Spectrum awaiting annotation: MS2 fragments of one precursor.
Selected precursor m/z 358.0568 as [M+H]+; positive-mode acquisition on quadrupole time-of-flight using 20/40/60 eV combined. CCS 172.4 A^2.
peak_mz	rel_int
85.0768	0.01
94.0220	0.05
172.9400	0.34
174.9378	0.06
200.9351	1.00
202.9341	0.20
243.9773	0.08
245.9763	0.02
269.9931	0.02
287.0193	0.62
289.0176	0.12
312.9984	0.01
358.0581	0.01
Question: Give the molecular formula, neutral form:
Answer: C14H17BrFN3O2
Question: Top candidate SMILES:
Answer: CCNC(=O)N1CCN(C(=O)c2ccc(Br)c(F)c2)CC1
Question: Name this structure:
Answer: 4-(4-bromo-3-fluorobenzoyl)-N-ethylpiperazine-1-carboxamide
